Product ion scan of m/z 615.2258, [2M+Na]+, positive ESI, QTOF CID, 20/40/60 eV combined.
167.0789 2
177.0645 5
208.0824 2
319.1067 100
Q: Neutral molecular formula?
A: C14H17FN2O4
Q: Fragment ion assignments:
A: 319.1067 C14H17FN2NaO4+
Q: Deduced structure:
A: COC1CC(C(N)=O)N(C(=O)COc2ccccc2F)C1
